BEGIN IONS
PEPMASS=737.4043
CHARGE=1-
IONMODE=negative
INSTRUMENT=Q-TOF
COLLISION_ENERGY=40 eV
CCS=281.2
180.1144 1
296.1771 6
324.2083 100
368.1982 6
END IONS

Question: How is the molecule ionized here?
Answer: [2M-H]-
Question: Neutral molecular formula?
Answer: C21H27N3O3
Question: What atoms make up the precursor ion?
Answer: C42H53N6O6-
Question: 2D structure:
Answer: CCn1cc(C(=O)N2CCC(C(=O)O)(c3ccccc3)CC2)c(C(C)C)n1
